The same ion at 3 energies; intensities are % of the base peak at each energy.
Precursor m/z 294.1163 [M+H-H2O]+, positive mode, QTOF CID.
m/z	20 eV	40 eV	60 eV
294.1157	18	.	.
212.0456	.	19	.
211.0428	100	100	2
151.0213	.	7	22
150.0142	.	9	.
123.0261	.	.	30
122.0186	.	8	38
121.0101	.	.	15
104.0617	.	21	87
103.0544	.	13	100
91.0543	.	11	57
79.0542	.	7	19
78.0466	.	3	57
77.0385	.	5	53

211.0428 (C10H11O3S+) dominates at low energy and 103.0544 (C8H7+) at high energy.
Question: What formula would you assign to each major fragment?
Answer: 211.0428 C10H11O3S+; 151.0213 C8H7OS+; 123.0261 C7H7S+; 122.0186 C7H6S+; 121.0101 C7H5S+; 104.0617 C8H8+; 103.0544 C8H7+; 91.0543 C7H7+
Question: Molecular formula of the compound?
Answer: C15H21NO4S
Question: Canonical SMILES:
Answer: CCc1ccc(C(=O)NC2CC(C)(O)C2)cc1S(C)(=O)=O
